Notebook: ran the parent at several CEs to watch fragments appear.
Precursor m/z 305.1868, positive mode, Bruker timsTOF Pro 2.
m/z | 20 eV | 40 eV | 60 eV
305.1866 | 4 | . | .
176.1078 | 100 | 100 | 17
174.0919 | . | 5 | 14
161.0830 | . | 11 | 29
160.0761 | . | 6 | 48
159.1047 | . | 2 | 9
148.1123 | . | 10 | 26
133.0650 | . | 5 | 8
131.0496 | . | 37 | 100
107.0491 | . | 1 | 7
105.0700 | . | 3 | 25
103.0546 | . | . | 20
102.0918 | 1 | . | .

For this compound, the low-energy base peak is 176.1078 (C11H14NO+) and the high-energy base peak is 131.0496 (C9H7O+).
- Which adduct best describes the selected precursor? [M+H]+
- Assign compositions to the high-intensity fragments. 176.1078 C11H14NO+, 174.0919 C11H12NO+, 161.0830 C10H11NO+, 160.0761 C10H10NO+, 148.1123 C10H14N+, 131.0496 C9H7O+, 105.0700 C8H9+, 103.0546 C8H7+
- Predicted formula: C17H24N2O3
- Report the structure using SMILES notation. CN(C)C1(C(=O)N2CCCC(O)C2)COc2ccccc2C1
- Proper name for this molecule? 1-[3-(dimethylamino)-3,4-dihydro-2H-1-benzopyran-3-carbonyl]piperidin-3-ol
